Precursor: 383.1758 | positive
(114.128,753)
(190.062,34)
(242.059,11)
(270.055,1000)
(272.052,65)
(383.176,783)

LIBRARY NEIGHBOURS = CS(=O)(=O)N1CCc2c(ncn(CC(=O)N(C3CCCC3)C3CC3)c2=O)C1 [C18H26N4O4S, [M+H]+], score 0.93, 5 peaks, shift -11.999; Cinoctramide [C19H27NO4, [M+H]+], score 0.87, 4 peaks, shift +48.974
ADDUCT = [M+H]+
CANDIDATE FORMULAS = C11H25F3N4O7 (+2.6 ppm), C22H26ClF3 (+2.6 ppm), C17H26N4O4S (+2.7 ppm), C13H22N10O2S (+9.8 ppm); 89 CHNOPSFCl formulas within 10 ppm
FORMULA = C17H26N4O4S
PRECURSOR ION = C17H27N4O4S+
FRAGMENTS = 270.055 C10H12N3O4S+, 190.062 C9H8N3O2+, 114.128 C7H16N+
SMILES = CC1CCCC(C)N1C(=O)Cn1cnc2c(c1=O)CCN(S(C)(=O)=O)C2
INSTRUMENT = Bruker timsTOF Pro 2
COLLISION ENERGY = 20 eV
CCS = 195.4
